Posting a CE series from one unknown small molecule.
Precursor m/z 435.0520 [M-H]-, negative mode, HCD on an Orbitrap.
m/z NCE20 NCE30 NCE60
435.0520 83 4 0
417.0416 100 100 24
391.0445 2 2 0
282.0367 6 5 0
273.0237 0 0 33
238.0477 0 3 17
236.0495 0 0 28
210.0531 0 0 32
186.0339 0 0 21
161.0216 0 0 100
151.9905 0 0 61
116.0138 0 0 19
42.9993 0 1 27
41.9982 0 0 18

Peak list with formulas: 417.0416 C19H10BClF3N2O3-, 151.9905 C7H3ClNO-, 41.9982 CNO-. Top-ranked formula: C19H13BClF3N2O4. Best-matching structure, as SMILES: O=C(Nc1ccc(Cl)cc1B(O)O)c1ccc(Oc2ccc(C(F)(F)F)cc2)nc1. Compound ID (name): HSL-IN-1.
